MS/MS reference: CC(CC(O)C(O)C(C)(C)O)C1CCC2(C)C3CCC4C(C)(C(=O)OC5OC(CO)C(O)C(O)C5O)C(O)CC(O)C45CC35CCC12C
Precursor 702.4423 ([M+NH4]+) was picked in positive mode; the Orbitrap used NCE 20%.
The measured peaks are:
149.1327 18
180.0870 21
351.2685 16
369.2792 16
371.2586 19
379.2637 23
397.2743 100
415.2849 71
